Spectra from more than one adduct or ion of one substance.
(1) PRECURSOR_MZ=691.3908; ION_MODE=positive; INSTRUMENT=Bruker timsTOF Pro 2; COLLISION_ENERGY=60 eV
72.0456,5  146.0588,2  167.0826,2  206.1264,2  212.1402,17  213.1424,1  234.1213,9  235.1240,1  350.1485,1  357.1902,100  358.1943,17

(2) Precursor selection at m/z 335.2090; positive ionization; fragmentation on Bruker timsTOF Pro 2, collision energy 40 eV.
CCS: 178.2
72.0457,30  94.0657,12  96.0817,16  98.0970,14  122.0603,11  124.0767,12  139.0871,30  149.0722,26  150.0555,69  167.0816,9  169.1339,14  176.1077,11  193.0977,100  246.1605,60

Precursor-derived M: 334.2008 from 691.3908 as [2M+Na]+, 334.2017 from 335.2090 as [M+H]+.
formula: C17H26N4O3
fragments: from the [2M+Na]+ precursor, 357.1902 C17H26N4NaO3+; 234.1213 C10H17N3NaO2+; 72.0456 C3H6NO+
smiles: CN(C)C(=O)N1CCN(C(=O)c2noc3c2CCCC3)C(C)(C)C1
